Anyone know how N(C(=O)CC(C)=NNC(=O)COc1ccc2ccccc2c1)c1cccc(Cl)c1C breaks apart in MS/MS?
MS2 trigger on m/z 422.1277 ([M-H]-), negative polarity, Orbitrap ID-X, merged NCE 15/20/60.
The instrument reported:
143.0495 / 100, 255.1135 / 24 <C15H15N2O2->, 281.0928 / 14 <C16H13N2O3->
